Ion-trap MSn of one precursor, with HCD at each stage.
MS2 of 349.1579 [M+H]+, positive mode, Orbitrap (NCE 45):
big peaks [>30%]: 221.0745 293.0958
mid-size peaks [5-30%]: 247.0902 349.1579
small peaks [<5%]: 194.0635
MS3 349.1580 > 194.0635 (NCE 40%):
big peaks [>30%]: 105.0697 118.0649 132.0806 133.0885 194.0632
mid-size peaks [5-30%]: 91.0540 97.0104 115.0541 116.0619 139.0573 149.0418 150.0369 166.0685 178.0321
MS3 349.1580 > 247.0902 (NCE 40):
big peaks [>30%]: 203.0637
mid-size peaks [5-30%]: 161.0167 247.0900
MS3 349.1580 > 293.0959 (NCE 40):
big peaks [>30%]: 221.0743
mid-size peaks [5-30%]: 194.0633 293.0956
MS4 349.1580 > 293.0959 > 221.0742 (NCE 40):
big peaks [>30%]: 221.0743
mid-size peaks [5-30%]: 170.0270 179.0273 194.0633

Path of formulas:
C18H25N2O3S+ -(C5H10O2)-> C13H15N2OS+
C18H25N2O3S+ -(C4H8)-> C14H17N2O3S+ -(C3H4O2)-> C11H13N2OS+
Which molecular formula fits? C18H24N2O3S. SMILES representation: CCCCOC(=O)C(C)n1cnc2sc3c(c2c1=O)CCC(C)C3. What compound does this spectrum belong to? butyl 2-(7-methyl-4-oxo-5,6,7,8-tetrahydro[1]benzothieno[2,3-d]pyrimidin-3(4H)-yl)propanoate.
